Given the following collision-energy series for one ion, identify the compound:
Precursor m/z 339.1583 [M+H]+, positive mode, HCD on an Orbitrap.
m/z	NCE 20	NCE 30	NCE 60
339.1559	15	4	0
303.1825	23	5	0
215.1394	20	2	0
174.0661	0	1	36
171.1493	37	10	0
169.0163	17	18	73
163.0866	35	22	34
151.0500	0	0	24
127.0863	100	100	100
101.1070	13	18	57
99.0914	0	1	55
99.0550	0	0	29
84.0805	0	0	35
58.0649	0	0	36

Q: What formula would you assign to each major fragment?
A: 303.1825 C16H23N4O2+, 174.0661 C9H8N3O+, 171.1493 C9H19N2O+, 169.0163 C7H6ClN2O+, 163.0866 C9H11N2O+, 151.0500 C7H7N2O2+, 127.0863 C6H11N2O+, 101.1070 C5H13N2+
Q: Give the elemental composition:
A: C16H23ClN4O2
Q: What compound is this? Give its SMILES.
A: Cc1c(Cl)cncc1NC(=O)N1CCCN(C(=O)C(C)C)CC1
